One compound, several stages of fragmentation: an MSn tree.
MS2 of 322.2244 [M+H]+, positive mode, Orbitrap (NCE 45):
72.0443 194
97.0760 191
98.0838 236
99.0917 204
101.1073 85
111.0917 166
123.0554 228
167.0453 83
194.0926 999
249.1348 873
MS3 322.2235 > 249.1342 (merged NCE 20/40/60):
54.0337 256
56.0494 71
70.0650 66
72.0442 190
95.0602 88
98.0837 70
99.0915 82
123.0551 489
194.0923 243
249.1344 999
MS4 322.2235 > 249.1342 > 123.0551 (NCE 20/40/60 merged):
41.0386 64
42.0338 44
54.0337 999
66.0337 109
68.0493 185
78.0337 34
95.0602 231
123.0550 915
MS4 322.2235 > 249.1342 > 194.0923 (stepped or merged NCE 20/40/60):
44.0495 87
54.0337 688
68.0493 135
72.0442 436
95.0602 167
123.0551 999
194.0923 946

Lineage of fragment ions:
C16H28N5O2+ -(C4H11N)-> C12H17N4O2+ -(C6H10N2O)-> C6H7N2O+
C16H28N5O2+ -(C4H11N)-> C12H17N4O2+ -(C3H5N)-> C9H12N3O2+
1. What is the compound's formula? C16H27N5O2
2. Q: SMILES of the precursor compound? Cc1cc(C(=O)N2CCN(C)CC2)nn1CC(=O)NCC(C)C
